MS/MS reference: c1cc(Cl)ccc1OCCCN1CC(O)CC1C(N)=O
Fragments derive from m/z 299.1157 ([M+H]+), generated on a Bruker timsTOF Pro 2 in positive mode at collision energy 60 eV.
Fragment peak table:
75.024   15%
77.039   27%
80.049   46%
82.065   33%
83.073   49%
86.061   17%
100.076   100%
108.081   16%
111.000   84%
113.015   19%
134.072   17%
141.011   48%
